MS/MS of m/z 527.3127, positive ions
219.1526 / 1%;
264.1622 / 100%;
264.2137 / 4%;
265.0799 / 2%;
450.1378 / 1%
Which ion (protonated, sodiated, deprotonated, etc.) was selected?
[2M+H]+
Monoisotopic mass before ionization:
263.1521
Based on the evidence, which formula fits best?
C15H21NO3
Equivalents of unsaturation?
6
MS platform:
Bruker timsTOF Pro 2
Energy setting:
20 eV
Collision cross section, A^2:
224.9
